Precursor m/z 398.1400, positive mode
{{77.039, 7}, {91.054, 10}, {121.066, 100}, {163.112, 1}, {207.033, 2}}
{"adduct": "[M+Na]+", "formula": "C20H25NO4S", "fragments": "121.066 C8H9O+, 91.054 C7H7+, 77.039 C6H5+", "groups": "amide; sulfone; benzene ring", "smiles": "CCCOc1ccc(CNC(=O)c2ccccc2S(=O)(=O)CC)c(C)c1", "name": "2-(ethanesulfonyl)-N-[(2-methyl-4-propoxyphenyl)methyl]benzamide", "instrument": "Bruker timsTOF Pro 2", "collision_energy": "60 eV", "ccs": "253.4"}
